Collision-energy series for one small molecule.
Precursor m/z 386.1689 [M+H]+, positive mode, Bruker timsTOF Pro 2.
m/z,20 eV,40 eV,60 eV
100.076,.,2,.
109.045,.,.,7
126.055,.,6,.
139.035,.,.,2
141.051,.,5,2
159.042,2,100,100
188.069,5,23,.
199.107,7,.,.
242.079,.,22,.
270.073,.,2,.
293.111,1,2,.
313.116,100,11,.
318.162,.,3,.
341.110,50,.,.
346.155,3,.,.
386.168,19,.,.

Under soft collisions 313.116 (C15H16F3N2O2+) leads; under hard collisions 159.042 (C8H6F3+) leads.
{"formula": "C18H22F3N3O3", "smiles": "CC(NC(=O)C1CC(=O)N(Cc2cccc(C(F)(F)F)c2)C1)C(=O)N(C)C"}
